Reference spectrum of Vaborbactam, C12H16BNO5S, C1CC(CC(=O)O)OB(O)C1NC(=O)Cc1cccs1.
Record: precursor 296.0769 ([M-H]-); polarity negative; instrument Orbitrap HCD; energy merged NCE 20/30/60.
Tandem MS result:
strong (>30%): 42.9994 234.0760 278.0655 296.0759
medium (5-30%): 172.0783 178.0134 252.0864
weak (<5%): 179.0213
